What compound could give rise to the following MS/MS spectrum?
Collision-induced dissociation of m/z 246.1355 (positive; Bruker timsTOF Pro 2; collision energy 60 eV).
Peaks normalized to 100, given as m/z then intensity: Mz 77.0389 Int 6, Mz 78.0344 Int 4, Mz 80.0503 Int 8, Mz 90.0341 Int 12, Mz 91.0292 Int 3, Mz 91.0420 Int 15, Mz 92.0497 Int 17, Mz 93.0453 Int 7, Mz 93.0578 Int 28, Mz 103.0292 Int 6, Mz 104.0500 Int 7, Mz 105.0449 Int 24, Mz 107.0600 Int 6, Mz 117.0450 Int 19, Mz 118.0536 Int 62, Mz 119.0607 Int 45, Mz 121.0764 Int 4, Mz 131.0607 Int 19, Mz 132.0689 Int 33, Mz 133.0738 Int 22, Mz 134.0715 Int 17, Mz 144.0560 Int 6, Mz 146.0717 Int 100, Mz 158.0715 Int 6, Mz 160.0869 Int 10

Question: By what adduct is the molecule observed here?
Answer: [M+H]+
Question: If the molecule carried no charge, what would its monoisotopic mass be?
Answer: 245.1277
Question: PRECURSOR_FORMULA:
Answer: C12H16N5O+
Question: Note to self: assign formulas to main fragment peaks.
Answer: 146.0717 C8H8N3+, 132.0689 C8H8N2+, 119.0607 C7H7N2+, 118.0536 C7H6N2+, 93.0578 C6H7N+
Question: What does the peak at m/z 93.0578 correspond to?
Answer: C6H7N+
Question: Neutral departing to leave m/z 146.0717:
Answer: C4H8N2O
Question: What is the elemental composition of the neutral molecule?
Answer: C12H15N5O
Question: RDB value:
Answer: 8
Question: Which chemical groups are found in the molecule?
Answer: amide, secondary amine, aniline nitrogen, nitrile, pyridine, piperazine
Question: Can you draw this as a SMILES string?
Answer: Cc1cc(N2CCNC(C(N)=O)C2)c(C#N)cn1
